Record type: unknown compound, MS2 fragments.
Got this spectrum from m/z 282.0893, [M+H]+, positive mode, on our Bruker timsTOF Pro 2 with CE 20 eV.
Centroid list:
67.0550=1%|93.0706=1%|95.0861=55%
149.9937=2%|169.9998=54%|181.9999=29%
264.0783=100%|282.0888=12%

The [M+H]+ assignment implies a neutral mass of 282.0893 - 1.0073 = 281.0820 Da.
formula_candidates=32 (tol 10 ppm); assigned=C10H14F3N3OS; error=+3.8 ppm; rdbe=4
Assign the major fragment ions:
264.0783 C10H13F3N3S+, loss of water (H2O)
181.9999 C4H3F3N3S+, loss of C6H12O
169.9998 C3H3F3N3S+, loss of C7H12O
95.0861 C7H11+, loss of C3H4F3N3OS
Pieces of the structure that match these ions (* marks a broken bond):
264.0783 *C1CCCCC1CNc1nc(C(F)(F)F)ns1
181.9999 *CNc1nc(C(F)(F)F)ns1
169.9998 *Nc1nc(C(F)(F)F)ns1
95.0861 *CC1CCCCC1*
Final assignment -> 2-({[3-(trifluoromethyl)-1,2,4-thiadiazol-5-yl]amino}methyl)cyclohexan-1-ol, C10H14F3N3OS, OC1CCCCC1CNc1nc(C(F)(F)F)ns1
